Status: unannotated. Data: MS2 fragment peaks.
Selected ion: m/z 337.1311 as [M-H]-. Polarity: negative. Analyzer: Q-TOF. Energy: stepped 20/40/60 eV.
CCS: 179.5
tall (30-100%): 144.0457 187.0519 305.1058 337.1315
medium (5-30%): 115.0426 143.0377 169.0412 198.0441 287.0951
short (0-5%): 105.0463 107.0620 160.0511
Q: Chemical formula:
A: C18H18N4O3
Q: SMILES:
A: COC1CC(c2ncc[nH]2)N(C(=O)c2cc(=O)c3ccccc3[nH]2)C1
